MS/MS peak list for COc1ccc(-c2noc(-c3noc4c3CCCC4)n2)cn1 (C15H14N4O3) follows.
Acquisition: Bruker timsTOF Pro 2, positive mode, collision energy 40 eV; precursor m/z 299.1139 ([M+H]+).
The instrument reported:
# dominant [30-100%]
135.056 151.051 150.056
# intermediate [5-30%]
299.114 136.027 271.083 203.057 103.030 120.032 94.066 67.054
# minor [0-5%]
122.060 162.030 92.037 267.089 119.025
